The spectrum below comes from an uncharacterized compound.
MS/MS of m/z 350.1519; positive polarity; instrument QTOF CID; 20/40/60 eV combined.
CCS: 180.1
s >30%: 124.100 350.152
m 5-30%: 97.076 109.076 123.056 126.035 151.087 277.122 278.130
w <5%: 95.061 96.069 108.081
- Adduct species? [M+H]+
- Deduce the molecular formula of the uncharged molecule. C17H20FN3O4
- SMILES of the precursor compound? CCn1nc(C)c(C(=O)Nc2ccc(OC(C)C(=O)O)c(F)c2)c1C
